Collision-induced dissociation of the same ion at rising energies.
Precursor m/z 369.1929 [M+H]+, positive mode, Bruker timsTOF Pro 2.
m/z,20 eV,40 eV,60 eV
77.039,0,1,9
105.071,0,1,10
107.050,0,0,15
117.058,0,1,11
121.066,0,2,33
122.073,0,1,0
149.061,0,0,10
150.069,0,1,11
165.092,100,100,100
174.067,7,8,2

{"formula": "C20H24N4O3", "smiles": "COc1cc(C)c(CN(C)Cc2c(O)nnn2-c2ccccc2)cc1OC"}
